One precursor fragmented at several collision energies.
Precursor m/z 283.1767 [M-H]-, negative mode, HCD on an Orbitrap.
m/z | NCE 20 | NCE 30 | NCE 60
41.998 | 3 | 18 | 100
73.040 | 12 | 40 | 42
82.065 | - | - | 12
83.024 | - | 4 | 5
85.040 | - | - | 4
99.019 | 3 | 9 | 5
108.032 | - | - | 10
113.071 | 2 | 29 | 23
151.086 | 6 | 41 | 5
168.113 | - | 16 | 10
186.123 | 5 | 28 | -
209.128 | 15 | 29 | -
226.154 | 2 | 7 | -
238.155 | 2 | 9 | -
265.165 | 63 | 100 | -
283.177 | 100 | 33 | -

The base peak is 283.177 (C13H23N4O3-) when the collision energy is low and 41.998 (CNO-) when it is high.
FORMULA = C13H24N4O3
SMILES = CC(C)CC(NC(=O)C1CCCN1)C(=O)NCC(N)=O
NAME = Melanostatin
REPORTED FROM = Streptomyces clavifer
